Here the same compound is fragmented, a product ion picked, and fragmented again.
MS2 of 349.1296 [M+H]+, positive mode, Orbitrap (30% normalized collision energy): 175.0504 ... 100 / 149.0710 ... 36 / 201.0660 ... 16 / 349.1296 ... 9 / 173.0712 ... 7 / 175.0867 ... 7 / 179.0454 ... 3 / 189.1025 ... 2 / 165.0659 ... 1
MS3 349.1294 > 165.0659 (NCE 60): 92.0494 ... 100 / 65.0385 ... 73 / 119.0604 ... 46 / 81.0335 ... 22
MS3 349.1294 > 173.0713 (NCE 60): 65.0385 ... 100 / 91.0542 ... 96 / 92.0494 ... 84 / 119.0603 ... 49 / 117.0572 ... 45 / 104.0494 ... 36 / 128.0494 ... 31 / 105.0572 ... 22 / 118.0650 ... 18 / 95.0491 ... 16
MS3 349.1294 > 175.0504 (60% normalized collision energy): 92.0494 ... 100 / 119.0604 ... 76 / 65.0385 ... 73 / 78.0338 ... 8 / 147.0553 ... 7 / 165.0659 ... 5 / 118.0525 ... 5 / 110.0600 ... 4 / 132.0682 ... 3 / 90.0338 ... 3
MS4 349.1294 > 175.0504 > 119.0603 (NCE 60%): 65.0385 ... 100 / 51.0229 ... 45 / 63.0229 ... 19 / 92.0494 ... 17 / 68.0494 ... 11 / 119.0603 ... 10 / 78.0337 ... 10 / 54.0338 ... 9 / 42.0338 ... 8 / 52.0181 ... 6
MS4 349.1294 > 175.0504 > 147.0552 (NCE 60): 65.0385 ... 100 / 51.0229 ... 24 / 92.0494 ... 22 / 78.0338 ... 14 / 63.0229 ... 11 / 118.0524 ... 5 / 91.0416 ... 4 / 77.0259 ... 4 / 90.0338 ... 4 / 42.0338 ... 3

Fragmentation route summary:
C19H17N4O3+ -(C9H8N2O2)-> C10H9N2O+
C19H17N4O3+ -(C10H10N2O)-> C9H7N2O2+ -(C2O2)-> C7H7N2+
C19H17N4O3+ -(C10H10N2O)-> C9H7N2O2+ -(CO)-> C8H7N2O+
1. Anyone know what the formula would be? C19H16N4O3
2. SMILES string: Cc1ccc(NC(=O)c2ccc3[nH]c(=O)n(C)c3c2)cc1-c1ncco1
